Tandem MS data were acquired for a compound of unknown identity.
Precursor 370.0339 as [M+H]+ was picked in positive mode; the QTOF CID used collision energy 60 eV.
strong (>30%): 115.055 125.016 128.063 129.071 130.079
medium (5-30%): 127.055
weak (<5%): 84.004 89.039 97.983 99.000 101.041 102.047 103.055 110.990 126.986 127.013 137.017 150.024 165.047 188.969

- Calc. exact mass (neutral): 369.0260
- From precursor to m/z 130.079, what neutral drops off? C6H7ClNO3S2
- Informative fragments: 125.016 = chlorobenzyl
- Elemental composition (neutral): C16H16ClNO3S2
- Total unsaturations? 9
- Functional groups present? amide; sulfone; benzene ring; thiophene; aryl chloride
- Can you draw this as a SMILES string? CS(=O)(=O)c1ccc(C(=O)NC2CC(c3cccc(Cl)c3)C2)s1
